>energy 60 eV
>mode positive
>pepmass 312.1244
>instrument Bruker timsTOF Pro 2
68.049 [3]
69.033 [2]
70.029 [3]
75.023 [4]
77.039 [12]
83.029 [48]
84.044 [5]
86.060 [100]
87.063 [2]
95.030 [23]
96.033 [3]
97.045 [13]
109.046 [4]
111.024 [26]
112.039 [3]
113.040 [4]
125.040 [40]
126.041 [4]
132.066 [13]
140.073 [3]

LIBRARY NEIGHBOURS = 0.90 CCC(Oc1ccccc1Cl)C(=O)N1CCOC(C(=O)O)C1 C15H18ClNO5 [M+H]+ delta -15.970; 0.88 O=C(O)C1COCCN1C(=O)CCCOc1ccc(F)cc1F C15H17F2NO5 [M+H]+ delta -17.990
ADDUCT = [M+H]+
FORMULA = C15H18FNO5
FRAGMENTS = 125.040 C7H6FO+; 111.024 C6H4FO+; 95.030 C6H4F+; 86.060 C4H8NO+; 83.029 C5H4F+
DIAGNOSTIC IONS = 109.046 = fluorobenzyl; 77.039 = phenyl
SMILES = CCC(Oc1ccccc1F)C(=O)N1CCOC(C(=O)O)C1
NAME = 4-[2-(2-fluorophenoxy)butanoyl]morpholine-2-carboxylic acid
